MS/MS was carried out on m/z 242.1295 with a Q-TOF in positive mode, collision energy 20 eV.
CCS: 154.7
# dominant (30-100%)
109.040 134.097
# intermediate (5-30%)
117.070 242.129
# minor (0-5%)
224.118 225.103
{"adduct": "[M+H]+", "formula": "C14H15N3O", "groups": "amide; benzene ring; pyrazole", "smiles": "Cc1cc(C(=O)NC2CC2c2ccccc2)[nH]n1"}
